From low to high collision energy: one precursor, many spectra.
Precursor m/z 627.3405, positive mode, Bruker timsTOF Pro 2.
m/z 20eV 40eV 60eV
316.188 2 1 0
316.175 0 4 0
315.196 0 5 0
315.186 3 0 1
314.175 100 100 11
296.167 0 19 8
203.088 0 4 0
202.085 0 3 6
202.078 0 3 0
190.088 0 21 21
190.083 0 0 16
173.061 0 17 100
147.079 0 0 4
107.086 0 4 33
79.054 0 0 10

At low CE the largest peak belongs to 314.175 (C19H24NO3+); by high CE, 173.061 (C11H9O2+) is largest.
1. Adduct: [2M+H]+
2. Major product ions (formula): 314.175 C19H24NO3+; 296.167 C19H22NO2+; 190.088 C11H12NO2+; 173.061 C11H9O2+; 107.086 C8H11+
3. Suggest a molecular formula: C19H23NO3
4. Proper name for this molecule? 5,6-dimethyl-N-({6-oxabicyclo[3.2.1]octan-1-yl}methyl)-1-benzofuran-2-carboxamide
5. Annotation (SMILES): Cc1cc2cc(C(=O)NCC34CCCC(C3)OC4)oc2cc1C
